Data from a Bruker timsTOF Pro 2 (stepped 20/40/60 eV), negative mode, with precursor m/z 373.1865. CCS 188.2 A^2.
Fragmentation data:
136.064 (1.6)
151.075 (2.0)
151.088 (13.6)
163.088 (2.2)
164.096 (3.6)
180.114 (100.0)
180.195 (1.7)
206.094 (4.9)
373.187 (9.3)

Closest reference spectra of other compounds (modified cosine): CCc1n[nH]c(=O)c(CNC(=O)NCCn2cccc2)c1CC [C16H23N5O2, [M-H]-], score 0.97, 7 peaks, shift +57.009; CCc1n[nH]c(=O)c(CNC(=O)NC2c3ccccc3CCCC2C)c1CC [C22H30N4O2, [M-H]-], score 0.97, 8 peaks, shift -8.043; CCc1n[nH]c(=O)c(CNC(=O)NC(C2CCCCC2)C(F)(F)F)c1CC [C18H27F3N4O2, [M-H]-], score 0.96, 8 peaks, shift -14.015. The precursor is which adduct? [M-H]-. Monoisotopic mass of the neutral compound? 374.1930. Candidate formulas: C10H25F3N10S (+0.3 ppm), C17H25F3N4O2 (+2.2 ppm), C20H24F2N4O (+5.2 ppm), C12H28F2N6O3S (+7.0 ppm), C17H30F4O2S (+9.4 ppm); 66 CHNOPSFCl formulas within 10 ppm. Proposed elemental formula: C17H25F3N4O2. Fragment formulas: 206.094 C10H12N3O2-, 180.114 C9H14N3O-, 164.096 C9H12N2O-, 151.088 C8H11N2O-. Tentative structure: CCc1n[nH]c(=O)c(CNC(=O)NC2CCC(C(F)(F)F)CC2)c1CC.
